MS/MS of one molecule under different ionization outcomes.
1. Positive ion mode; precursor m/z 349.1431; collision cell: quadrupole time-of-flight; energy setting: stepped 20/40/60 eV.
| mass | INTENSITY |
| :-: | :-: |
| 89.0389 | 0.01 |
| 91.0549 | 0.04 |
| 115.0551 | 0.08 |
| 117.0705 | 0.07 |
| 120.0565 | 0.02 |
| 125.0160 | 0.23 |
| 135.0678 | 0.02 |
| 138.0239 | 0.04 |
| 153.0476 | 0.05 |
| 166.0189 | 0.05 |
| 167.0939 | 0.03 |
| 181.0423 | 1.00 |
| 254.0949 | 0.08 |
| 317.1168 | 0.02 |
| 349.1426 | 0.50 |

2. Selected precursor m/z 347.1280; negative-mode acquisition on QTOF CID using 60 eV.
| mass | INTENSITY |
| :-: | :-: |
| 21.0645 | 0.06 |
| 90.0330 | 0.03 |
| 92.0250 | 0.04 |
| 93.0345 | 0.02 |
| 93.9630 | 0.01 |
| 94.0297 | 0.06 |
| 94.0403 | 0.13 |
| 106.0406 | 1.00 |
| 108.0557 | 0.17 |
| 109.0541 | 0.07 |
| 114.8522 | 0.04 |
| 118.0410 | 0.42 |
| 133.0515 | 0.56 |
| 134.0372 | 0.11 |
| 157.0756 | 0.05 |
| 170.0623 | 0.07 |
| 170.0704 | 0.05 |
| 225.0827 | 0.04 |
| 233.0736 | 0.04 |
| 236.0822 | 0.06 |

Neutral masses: 348.1358 from 349.1431 as [M+H]+; 348.1353 from 347.1280 as [M-H]-.
Q: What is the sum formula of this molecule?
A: C17H21ClN4O2
Q: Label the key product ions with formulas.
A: from the [M+H]+ precursor, 254.0949 C13H17ClNO2+, 181.0423 C10H10ClO+, 125.0160 C7H6Cl+, 117.0705 C9H9+, 115.0551 C9H7+
Q: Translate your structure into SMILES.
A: COC1CC(c2ncn[nH]2)N(C(=O)c2ccc(C(C)C)c(Cl)c2)C1
Q: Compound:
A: 5-[(2S,4R)-1-[3-chloro-4-(propan-2-yl)benzoyl]-4-methoxypyrrolidin-2-yl]-1H-1,2,4-triazole
